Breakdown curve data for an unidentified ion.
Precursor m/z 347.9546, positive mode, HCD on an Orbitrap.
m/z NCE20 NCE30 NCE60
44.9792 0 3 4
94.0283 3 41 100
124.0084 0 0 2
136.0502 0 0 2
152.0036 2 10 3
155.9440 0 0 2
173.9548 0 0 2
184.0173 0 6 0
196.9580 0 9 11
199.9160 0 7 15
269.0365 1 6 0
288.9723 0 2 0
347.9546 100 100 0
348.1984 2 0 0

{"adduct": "[M+H]+", "formula": "C12H6BrN5OS", "name": "6-(5-bromo-3-pyridinyl)-3-(2-furyl)[1,2,4]triazolo[3,4-b][1,3,4]thiadiazole", "smiles": "Brc1cncc(-c2nn3c(-c4ccco4)nnc3s2)c1"}
